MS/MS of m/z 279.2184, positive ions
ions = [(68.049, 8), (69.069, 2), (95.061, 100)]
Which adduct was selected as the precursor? [M+H]+. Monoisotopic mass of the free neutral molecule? 278.2107. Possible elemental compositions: C15H26N4O (+1.7 ppm), C13H31N2O2P (-4.3 ppm), C14H30O5 (+6.5 ppm), C8H23FN10 (+7.2 ppm); 6 CHNOPSFCl formulas within 10 ppm. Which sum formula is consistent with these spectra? C15H26N4O. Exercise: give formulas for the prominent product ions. 95.061 C5H7N2+; 68.049 C4H6N+. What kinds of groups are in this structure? amide; primary amine; imidazole. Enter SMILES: C1CCCCCC1C(CN)C(=O)NCc1cn(C)cn1. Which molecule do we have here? 3-amino-2-cycloheptyl-N-[(1-methyl-1H-imidazol-4-yl)methyl]propanamide. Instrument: Bruker timsTOF Pro 2. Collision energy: 60 eV. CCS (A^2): 171.8.
